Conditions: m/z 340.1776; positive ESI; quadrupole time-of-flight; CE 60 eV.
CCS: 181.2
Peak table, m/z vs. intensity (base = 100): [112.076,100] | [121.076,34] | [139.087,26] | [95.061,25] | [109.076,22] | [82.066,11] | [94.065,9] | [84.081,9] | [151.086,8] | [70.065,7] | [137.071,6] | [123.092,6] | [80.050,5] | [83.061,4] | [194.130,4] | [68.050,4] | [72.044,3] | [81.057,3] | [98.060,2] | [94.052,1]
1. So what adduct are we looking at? [M+H]+
2. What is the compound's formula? C18H21N5O2
3. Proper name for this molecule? 2-[(4-methyl-1H-pyrazol-1-yl)methyl]-4-[(5-phenyl-1,3,4-oxadiazol-2-yl)methyl]morpholine
4. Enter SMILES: Cc1cnn(CC2CN(Cc3nnc(-c4ccccc4)o3)CCO2)c1
